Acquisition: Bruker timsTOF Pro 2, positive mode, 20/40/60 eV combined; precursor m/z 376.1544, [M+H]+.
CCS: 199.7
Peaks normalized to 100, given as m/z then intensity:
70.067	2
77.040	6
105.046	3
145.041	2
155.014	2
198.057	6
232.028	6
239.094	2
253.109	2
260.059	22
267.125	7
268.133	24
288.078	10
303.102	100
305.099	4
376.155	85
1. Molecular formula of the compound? C18H22ClN5O2
2. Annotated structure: C(=O)(CN1CCN(c2cnn(-c3ccccc3)c(=O)c2Cl)CC1)N(C)C
